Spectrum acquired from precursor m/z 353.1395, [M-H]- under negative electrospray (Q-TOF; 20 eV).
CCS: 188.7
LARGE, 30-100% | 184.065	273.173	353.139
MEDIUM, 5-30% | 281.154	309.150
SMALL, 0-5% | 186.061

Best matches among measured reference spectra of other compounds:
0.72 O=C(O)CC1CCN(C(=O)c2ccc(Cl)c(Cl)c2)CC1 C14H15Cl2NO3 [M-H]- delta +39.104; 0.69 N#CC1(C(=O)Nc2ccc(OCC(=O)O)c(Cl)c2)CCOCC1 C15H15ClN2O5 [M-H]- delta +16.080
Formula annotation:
C16H23ClN4O3
Which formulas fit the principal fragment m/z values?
309.150 C15H22ClN4O-, 273.173 C15H21N4O-, 184.065 C8H11ClN3-
NEUTRAL_LOSSES:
CO2 (carbon dioxide) to 309.150
Functional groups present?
carboxylic acid, amide, pyrimidine, aryl chloride
Best-matching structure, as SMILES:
c1(Cl)cnc(N(CC)CC)nc1C(=O)NC1(C(=O)O)CCCCC1
Identity:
1-[5-chloro-2-(diethylamino)pyrimidine-4-amido]cyclohexane-1-carboxylic acid
